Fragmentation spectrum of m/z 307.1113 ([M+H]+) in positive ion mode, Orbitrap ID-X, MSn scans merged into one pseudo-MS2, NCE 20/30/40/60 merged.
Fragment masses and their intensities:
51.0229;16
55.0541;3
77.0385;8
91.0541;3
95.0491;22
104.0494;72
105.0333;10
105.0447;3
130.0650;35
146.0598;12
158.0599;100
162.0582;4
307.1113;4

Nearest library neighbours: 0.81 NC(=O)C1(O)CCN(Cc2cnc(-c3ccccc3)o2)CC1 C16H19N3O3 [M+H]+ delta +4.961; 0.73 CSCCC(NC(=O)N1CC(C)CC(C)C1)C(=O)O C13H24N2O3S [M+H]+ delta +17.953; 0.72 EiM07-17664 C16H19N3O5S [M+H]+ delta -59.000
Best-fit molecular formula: C15H18N2O3S
Marker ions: 77.0385 = phenyl
Proposed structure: CN(Cc1cnc(-c2ccccc2)o1)C1CCS(=O)(=O)C1
